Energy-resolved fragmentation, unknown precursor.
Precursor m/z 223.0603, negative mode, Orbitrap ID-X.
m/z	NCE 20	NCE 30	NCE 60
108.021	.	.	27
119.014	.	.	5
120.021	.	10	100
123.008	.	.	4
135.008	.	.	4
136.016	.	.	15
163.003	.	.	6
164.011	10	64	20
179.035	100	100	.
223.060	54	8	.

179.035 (C9H7O4-) rules the low-energy spectrum, and 120.021 (C7H4O2-) rules the high-energy one.
adduct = [M-H]-
formula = C11H12O5
smiles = Oc1cc(OC)cc2c1C(=O)OC(C)C2O
name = 4,8-dihydroxy-6-methoxy-3-methyl-3,4-dihydro-1h-isochromen-1-one
